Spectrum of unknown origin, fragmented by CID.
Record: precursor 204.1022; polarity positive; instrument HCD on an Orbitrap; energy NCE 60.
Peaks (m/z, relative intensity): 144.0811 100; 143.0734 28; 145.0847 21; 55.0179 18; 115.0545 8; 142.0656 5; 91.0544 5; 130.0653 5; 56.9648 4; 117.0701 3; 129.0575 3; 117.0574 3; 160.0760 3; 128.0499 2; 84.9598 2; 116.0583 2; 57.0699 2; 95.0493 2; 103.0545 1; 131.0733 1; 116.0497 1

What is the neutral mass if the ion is [M+H]+? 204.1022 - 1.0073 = 203.0949 Da.
3 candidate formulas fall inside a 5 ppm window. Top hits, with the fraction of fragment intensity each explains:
C12H13NO2 +1.5 ppm, 87%
C5H13N7S -1.9 ppm, 1%
C9H14FNO3 -4.2 ppm, 10%
Top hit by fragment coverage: C12H13NO2 [+1.5 ppm, RDBE 7]
So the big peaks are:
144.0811 C10H10N+, loss of acetic acid (C2H4O2)
143.0734 C10H9N+, loss of C2H5O2
142.0656 C10H8N+, loss of C2H6O2
115.0545 C9H7+, loss of C3H7NO2
55.0179 C3H3O+, loss of C9H11NO
All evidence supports C12H13NO2 with the connectivity Cc1ccc2c(CCC(=O)O)c[nH]c2c1.
